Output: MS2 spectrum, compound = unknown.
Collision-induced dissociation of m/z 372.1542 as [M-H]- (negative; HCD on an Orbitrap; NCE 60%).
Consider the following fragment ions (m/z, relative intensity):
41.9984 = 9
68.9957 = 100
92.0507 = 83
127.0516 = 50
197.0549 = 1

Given [M-H]-, one obtains M = 372.1542 + 1.0073 = 373.1615 Da.
Of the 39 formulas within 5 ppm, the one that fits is C17H22F3N3O3 (+0.4 ppm, RDBE 7).
Interpreting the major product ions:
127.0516 C5H7N2O2-, loss of C12H14F3NO
92.0507 C6H6N-, loss of C11H15F3N2O3
68.9957 CF3-, loss of C16H21N3O3
41.9984 CNO-, loss of C16H21F3N2O2; cyanate
Give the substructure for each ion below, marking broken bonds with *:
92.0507 *Cc1ccccn1
68.9957 *C(F)(F)F
Answer: C17H22F3N3O3, CC(C)(NC(=O)C(F)(F)F)C(=O)N1CCC(O)(Cc2ccccn2)CC1
